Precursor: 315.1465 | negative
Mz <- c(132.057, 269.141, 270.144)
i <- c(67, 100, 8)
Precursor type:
[M+HCOO]-
Formula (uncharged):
C15H18N4O
double_bond_equivalents:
9
What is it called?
3-[(1RS,1'RS&,2SR,2'RS&)-2'-methyl-[1,1'-bi(cyclopropane)]-2-yl]-1-{pyrazolo[1,5-a]pyridin-3-yl}urea
Resolved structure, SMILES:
CC1CC1C1CC1NC(=O)Nc1cnn2ccccc12
Instrument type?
Bruker timsTOF Pro 2
CE:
20/40/60 eV combined
CCS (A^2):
181.4
